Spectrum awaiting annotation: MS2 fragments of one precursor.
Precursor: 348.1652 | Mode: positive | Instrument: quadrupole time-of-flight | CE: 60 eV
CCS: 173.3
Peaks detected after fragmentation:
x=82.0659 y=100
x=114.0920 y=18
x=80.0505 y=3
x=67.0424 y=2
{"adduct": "[M+H]+", "fragments": "114.0920 C6H12NO+, 82.0659 C5H8N+", "formula": "C14H20F3N5O2", "rdbe": "6", "smiles": "COC1CC(C(=O)NCCNc2nccc(C(F)(F)F)n2)N(C)C1", "name": "(2S,4S)-4-methoxy-1-methyl-N-(2-{[4-(trifluoromethyl)pyrimidin-2-yl]amino}ethyl)pyrrolidine-2-carboxamide"}
